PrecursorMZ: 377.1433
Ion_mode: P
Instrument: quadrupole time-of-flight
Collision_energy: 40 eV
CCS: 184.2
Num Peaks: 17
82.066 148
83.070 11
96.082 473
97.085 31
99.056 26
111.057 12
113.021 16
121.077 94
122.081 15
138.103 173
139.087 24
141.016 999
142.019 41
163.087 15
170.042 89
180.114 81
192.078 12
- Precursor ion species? [M+H]+
- Give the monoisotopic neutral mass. 376.1347
- What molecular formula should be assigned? C18H18F2N4O3
- Predicted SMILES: Cc1nnc(C23CCC2CCN3C(=O)CNC(=O)c2ccc(F)cc2F)o1
